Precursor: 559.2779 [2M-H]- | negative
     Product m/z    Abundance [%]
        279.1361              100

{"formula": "C14H20N2O4", "precursor_ion": "C28H39N4O8-", "instrument": "Bruker timsTOF Pro 2", "collision_energy": "20 eV", "ccs": "241.0"}
